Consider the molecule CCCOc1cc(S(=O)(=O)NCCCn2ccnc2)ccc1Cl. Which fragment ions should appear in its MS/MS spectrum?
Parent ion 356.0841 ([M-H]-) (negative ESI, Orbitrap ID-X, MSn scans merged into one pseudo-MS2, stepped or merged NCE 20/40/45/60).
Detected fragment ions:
Ion m/z: 64.970 67.030 77.965 79.957 125.988 126.995 140.999 141.983 154.007 189.950 190.957 204.960 217.968 248.015 249.067 356.084
Relative intensity: 10.3 27.6 18.6 3.2 100.0 2.8 7.7 43.0 56.6 83.1 5.7 3.8 38.9 9.8 3.9 91.2
